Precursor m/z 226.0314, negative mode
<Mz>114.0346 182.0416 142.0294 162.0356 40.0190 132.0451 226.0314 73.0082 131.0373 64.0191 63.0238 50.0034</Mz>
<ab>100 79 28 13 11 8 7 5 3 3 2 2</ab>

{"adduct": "[M-H]-", "candidate_formulas": "C7H14ClNO3S (+1.7 ppm), C13H6FNO2 (+1.8 ppm), C8H9F4NS (-2.2 ppm), C10H7F2NO3 (-3.2 ppm); 9 CHNOPSFCl formulas within 5 ppm", "formula": "C10H7F2NO3", "groups": "carboxylic acid; benzene ring; indole", "smiles": "O=C(O)c1cc2c(OC(F)F)cccc2[nH]1", "instrument": "Orbitrap ID-X, MSn scans merged into one pseudo-MS2", "collision_energy": "merged NCE 20/30/40/60"}
